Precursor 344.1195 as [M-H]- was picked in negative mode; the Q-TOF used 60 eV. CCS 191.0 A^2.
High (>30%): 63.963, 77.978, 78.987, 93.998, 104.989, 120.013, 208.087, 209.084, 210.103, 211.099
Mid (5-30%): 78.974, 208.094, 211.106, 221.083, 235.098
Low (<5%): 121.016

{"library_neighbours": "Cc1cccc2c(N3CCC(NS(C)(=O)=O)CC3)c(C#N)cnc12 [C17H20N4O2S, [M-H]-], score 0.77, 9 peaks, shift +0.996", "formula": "C16H19N5O2S", "fragments": "211.099 C12H11N4-, 209.084 C12H9N4-, 120.013 C3H6NO2S-, 93.998 CH4NO2S-, 78.987 CH3O2S-, 78.974 HNO2S-, 77.978 CH2O2S-, 63.963 O2S-", "rdbe": "10", "smiles": "CS(=O)(=O)NC1CN(c2nc(-c3cccnc3)nc3c2CCC3)C1"}
